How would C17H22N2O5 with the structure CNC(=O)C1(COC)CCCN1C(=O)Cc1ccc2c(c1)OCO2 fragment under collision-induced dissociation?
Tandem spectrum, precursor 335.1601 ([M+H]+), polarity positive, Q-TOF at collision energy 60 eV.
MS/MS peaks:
large [30-100%]	114.0919 [C6H12NO+] 135.0447 [C8H7O2+] 82.0652 [C5H8N+]
medium [5-30%]	77.0387 [C6H5+] 85.0648 [C5H9O+] 105.0336 [C7H5O+] 79.0543 [C6H7+] 86.0597 [C4H8NO+] 80.0499 [C5H6N+] 67.0417 [C4H5N+]
small [0-5%]	84.0809 [C5H10N+] 110.0603 [C6H8NO+] 100.0763 [C5H10NO+]
CCS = 174.9
